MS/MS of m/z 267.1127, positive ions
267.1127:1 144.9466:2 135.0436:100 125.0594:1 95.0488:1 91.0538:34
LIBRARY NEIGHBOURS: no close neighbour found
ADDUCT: [M+H]+
NEUTRAL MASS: 266.1055
CANDIDATE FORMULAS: C16H14N2O2 (-0.4 ppm), C8H16ClFN6O (-1.5 ppm), C8H18N4O4S (+2.1 ppm), C11H15ClN6 (+2.8 ppm), C13H15FN2O3 (-4.7 ppm); 12 CHNOPSFCl formulas within 5 ppm
FORMULA: C16H14N2O2
PRECURSOR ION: C16H15N2O2+
FRAGMENTS: 91.0538 C7H7+
RDBE: 11
GROUPS: methoxy, benzene ring
SMILES: COc1ccc(-c2nc(Cc3ccccc3)no2)cc1
NAME: 3-benzyl-5-(4-methoxyphenyl)-1,2,4-oxadiazole
INSTRUMENT: Orbitrap ID-X
COLLISION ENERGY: NCE 30
